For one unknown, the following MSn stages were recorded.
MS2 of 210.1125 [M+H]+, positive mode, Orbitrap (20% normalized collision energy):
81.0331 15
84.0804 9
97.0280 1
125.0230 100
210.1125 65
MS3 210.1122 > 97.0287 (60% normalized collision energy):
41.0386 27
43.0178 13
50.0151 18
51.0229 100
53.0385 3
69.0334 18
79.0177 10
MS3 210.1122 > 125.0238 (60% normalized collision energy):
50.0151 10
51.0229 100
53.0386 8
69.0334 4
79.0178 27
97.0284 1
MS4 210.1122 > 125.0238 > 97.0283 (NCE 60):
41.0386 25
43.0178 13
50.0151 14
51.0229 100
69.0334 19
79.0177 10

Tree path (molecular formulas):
C11H16NO3+ -(C6H11NO)-> C5H5O2+
C11H16NO3+ -(C5H11N)-> C6H5O3+ -(CO)-> C5H5O2+
What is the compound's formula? C11H15NO3
Give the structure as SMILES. O=C(O)c1ccc(CN2CCCCC2)o1
